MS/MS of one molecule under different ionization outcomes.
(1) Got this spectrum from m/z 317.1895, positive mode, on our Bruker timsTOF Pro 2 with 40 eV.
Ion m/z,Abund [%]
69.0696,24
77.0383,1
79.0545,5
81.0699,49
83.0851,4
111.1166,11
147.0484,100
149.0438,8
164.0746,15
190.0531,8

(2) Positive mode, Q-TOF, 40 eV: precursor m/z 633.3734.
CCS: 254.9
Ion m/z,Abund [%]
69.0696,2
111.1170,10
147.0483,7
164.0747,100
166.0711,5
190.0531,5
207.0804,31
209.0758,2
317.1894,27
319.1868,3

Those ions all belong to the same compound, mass 316.1822 from 317.1895 as [M+H]+, 316.1831 from 633.3734 as [2M+H]+.
{"formula": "C15H28N2O3S", "fragments": "from the [2M+H]+ precursor, 317.1894 C15H29N2O3S+; 190.0531 C7H12NO3S+; 164.0747 C6H14NO2S+; 147.0483 C6H11O2S+; 111.1170 C8H15+", "smiles": "CC(C)(NC(=O)NCC1CCS(=O)(=O)CC1)C1CCCC1", "name": "3-(2-cyclopentylpropan-2-yl)-1-[(1,1-dioxo-1lambda6-thian-4-yl)methyl]urea"}
